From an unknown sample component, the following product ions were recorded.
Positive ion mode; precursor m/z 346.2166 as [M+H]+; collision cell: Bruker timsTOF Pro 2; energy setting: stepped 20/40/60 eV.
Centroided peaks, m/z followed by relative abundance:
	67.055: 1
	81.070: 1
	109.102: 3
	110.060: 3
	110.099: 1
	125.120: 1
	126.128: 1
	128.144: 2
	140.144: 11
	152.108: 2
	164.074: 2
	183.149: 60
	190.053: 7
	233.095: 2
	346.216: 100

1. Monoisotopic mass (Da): 345.2086
2. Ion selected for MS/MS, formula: C16H32N3O3S+
3. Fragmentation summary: 190.053 C7H12NO3S+; 183.149 C10H19N2O+; 140.144 C9H18N+
4. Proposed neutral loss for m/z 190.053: C9H20N2
5. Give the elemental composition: C16H31N3O3S
6. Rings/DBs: 3
7. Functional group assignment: tertiary amine, urea, piperidine
8. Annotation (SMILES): CC1CN(C(=O)NCC2N(C)CCCC2(C)C)CCS(=O)(=O)C1
